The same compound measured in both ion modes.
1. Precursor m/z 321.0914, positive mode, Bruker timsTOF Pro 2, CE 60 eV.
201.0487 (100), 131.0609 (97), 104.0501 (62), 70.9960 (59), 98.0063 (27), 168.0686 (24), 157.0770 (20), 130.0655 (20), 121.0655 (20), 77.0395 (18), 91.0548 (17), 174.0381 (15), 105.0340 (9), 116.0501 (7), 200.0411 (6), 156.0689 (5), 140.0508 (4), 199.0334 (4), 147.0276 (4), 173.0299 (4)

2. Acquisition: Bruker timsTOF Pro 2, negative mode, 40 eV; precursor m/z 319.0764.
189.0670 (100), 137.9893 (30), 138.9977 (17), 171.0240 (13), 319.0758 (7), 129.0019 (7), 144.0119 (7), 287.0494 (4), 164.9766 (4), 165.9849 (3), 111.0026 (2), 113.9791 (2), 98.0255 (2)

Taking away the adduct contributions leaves 320.0841 from 321.0914 as [M+H]+, 320.0837 from 319.0764 as [M-H]-.
- Determine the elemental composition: C15H16N2O4S
- Key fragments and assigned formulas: from the [M-H]- precursor, 287.0494 C14H11N2O3S-; 164.9766 C6HN2O2S-; 144.0119 C5H6NO2S-; 138.9977 C5H3N2OS-; 137.9893 C5H2N2OS-
- Connectivity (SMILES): COC(=O)Cc1csc(NC(=O)C(OC)c2ccccc2)n1
- Chemical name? methyl 2-[2-(2-methoxy-2-phenylacetamido)-1,3-thiazol-4-yl]acetate
